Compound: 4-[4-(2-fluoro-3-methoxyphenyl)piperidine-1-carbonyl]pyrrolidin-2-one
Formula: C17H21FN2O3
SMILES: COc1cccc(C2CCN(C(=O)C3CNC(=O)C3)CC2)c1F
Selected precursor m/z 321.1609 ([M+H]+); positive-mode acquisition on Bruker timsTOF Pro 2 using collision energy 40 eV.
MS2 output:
210.1298 100 C12H17FNO+
264.1396 36 C15H19FNO2+
84.0455 14 C4H6NO+
292.1346 8 C16H19FNO3+
193.1023 7 C12H14FO+
139.0557 6 C8H8FO+
165.0716 6 C10H10FO+
84.0820 6 C5H10N+
246.1301 5 C15H17FNO+
208.1133 3 C12H15FNO+
96.0454 3
161.0764 2 C11H10F+
Ion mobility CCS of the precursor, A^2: 172.9
